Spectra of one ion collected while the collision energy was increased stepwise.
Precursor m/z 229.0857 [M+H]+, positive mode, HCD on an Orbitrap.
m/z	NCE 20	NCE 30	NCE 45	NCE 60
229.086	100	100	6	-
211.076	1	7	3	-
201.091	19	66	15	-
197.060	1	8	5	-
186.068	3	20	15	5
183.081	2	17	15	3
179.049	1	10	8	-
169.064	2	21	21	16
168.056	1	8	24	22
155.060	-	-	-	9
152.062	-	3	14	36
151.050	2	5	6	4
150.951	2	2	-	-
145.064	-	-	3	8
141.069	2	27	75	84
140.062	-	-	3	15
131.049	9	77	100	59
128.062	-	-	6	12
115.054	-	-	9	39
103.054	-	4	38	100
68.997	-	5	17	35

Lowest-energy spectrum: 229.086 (C14H13O3+) on top. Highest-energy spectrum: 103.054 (C8H7+) on top.
For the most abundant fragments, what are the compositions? 201.091 C13H13O2+, 186.068 C12H10O2+, 183.081 C13H11O+, 169.064 C12H9O+, 168.056 C12H8O+, 152.062 C12H8+, 103.054 C8H7+. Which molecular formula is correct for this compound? C14H12O3. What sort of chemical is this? Kavalactones. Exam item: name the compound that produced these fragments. Desmethoxyyangonin. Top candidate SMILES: COc1cc(C=Cc2ccccc2)oc(=O)c1.
